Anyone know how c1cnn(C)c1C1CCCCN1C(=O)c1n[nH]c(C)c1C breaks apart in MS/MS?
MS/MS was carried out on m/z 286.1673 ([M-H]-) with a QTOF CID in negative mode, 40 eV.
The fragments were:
m/z (Th): 286.167; 204.115; 186.104; 176.083; 123.056; 122.048; 95.062; 79.030
rel. int.: 22; 100; 18; 6; 7; 16; 51; 19
